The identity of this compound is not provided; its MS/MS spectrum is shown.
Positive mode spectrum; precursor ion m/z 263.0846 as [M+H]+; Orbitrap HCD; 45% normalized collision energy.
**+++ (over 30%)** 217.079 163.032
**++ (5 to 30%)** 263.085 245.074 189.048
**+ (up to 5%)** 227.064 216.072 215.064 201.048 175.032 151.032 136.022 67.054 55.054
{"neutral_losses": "H2O (water) to 245.074; CH2O2 (formic acid (or H2O + CO)) to 217.079; C3H6O2 (C3H6O2 (methyl acetate or propionic acid)) to 189.048", "formula": "C13H14N2O2S", "name": "1-(1,3-benzothiazol-2-yl)piperidine-4-carboxylic acid", "smiles": "O=C(O)C1CCN(c2nc3ccccc3s2)CC1"}
